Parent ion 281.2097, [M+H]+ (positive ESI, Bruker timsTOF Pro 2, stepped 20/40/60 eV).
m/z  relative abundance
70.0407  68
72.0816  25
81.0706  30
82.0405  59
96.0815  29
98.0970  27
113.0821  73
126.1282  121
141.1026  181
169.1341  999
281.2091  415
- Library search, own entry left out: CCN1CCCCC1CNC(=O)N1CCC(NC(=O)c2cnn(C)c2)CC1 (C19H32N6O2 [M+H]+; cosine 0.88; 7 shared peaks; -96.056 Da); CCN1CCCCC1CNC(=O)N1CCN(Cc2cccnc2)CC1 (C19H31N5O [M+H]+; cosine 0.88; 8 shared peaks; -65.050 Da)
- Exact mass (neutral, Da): 280.2012
- Neutral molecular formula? C13H24N6O
- Identify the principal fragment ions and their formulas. 169.1341 C9H17N2O+, 141.1026 C7H13N2O+, 126.1282 C8H16N+, 113.0821 C4H9N4+, 70.0407 C2H4N3+
- Candidate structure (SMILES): CCN1CCCCC1CNC(=O)N(C)Cc1nnc[nH]1
